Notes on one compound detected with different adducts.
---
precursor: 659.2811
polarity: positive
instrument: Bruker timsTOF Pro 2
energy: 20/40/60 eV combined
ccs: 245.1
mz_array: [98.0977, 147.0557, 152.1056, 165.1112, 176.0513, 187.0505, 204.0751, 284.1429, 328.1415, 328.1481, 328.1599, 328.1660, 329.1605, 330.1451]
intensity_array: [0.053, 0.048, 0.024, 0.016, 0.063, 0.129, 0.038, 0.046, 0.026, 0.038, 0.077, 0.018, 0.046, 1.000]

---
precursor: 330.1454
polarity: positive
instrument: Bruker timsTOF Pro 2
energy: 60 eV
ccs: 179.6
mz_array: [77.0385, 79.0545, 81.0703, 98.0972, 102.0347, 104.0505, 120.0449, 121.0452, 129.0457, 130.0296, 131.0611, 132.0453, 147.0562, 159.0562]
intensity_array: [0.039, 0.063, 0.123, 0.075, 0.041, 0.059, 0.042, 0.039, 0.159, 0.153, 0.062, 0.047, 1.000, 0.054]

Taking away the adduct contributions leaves 329.1369 from 659.2811 as [2M+H]+; 329.1381 from 330.1454 as [M+H]+.
Formula: C17H19N3O4
Fragments: from the [M+H]+ precursor, 147.0562 C8H7N2O+, 130.0296 C8H4NO+, 129.0457 C8H5N2+, 98.0972 C6H12N+, 81.0703 C6H9+
Smiles: O=C(Cn1cnc2ccccc2c1=O)NC1(C(=O)O)CCCCC1
